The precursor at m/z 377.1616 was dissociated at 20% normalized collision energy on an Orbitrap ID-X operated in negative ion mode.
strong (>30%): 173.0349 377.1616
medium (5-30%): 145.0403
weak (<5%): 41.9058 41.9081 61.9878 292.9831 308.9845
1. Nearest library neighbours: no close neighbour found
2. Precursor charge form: [M-H]-
3. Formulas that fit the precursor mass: C21H22N4O3 (-0.8 ppm), C11H28F2N6O2S2 (+1.5 ppm), C15H23N8O2P (+1.9 ppm), C15H28Cl2N6O (-3.4 ppm); 43 CHNOPSFCl formulas within 5 ppm
4. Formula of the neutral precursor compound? C21H22N4O3
5. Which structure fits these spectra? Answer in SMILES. O=C(Cn1c(=O)[nH]c2ccccc21)N1CCCN(C(=O)c2ccccc2)CC1
